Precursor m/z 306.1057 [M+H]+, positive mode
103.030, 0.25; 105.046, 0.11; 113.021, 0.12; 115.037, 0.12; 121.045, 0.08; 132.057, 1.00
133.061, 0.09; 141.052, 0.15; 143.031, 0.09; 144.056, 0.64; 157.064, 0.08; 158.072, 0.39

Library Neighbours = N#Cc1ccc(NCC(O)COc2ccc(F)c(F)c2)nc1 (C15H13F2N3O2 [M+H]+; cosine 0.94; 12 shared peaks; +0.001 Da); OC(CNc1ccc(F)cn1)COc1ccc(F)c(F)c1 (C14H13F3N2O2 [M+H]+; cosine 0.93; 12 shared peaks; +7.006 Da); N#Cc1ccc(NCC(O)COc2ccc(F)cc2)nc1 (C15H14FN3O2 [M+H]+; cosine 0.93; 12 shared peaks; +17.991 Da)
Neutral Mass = 305.0976
Formula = C15H13F2N3O2
Fragments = 143.031 C7H5F2O+, 141.052 C8H7F2+, 121.045 C8H6F+, 115.037 C6H5F2+, 113.021 C6H3F2+
Name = 2-{[3-(3,4-difluorophenoxy)-2-hydroxypropyl]amino}pyridine-4-carbonitrile
Smiles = N#Cc1ccnc(NCC(O)COc2ccc(F)c(F)c2)c1
Instrument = Bruker timsTOF Pro 2
Collision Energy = 40 eV
Ccs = 175.5
